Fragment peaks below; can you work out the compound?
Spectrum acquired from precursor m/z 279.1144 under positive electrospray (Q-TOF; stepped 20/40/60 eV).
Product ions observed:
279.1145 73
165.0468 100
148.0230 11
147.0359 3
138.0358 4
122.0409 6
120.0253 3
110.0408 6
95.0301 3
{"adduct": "[M+H]+", "formula": "C14H15FN2O3", "smiles": "c12ccc(F)cc1c(=O)n(CC1(O)CCCOC1)cn2", "name": "6-fluoro-3-[(3-hydroxyoxan-3-yl)methyl]-3,4-dihydroquinazolin-4-one"}
